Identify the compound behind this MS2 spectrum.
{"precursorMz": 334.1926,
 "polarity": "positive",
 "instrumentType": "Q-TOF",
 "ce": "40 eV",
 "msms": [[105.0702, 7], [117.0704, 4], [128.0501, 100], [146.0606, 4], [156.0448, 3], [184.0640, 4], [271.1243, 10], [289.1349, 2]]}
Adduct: [M+H]+
Neutral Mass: 333.1841
Precursor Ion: C21H24N3O+
Fragments: 271.1243 C19H15N2+; 128.0501 C9H6N+; 105.0702 C8H9+
Formula: C21H23N3O
Groups: amide; tertiary amine; benzene ring; pyridine
Smiles: c1cc(C(CNC(=O)c2nccc3ccccc23)N(C)C)ccc1C
